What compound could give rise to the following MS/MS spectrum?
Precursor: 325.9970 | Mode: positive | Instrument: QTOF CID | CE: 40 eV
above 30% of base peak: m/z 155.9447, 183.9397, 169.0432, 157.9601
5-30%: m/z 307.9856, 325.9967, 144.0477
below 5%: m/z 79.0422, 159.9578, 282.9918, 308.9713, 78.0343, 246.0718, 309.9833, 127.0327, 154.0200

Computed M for [M+H]+: 325.9970 - 1.0073 = 324.9897
Elemental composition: C12H12BrN3OS, +3.9 ppm, RDBE 8.
Working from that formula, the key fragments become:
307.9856 C12H11BrN3S+, loss of water (H2O)
183.9397 C6H3BrNO+, loss of C6H10N2S
169.0432 C7H9N2OS+, loss of C5H4BrN
157.9601 C5H5BrN+, loss of C7H8N2OS
155.9447 C5H3BrN+, loss of C7H10N2OS
79.0422 C5H5N+, loss of C7H8BrN2OS
The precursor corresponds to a C12H12BrN3OS species with structure CCc1nc(NC(=O)c2cncc(Br)c2)sc1C.
